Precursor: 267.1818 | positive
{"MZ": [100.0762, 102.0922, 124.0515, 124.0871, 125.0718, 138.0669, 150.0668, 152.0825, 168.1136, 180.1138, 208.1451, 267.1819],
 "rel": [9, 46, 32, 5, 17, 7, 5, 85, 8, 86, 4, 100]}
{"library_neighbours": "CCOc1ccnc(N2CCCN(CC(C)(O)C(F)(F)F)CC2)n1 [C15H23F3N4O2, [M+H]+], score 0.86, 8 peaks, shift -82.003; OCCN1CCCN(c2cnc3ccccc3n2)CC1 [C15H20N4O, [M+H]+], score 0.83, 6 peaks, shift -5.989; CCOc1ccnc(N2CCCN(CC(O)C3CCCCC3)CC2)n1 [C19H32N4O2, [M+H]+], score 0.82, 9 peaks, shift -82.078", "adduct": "[M+H]+", "formula": "C13H22N4O2", "fragments": "180.1138 C9H14N3O+; 152.0825 C7H10N3O+; 102.0922 C5H12NO+", "smiles": "CCOc1cc(N2CCCN(CCO)CC2)ncn1", "instrument": "Bruker timsTOF Pro 2", "collision_energy": "20/40/60 eV combined", "ccs": "161.4"}
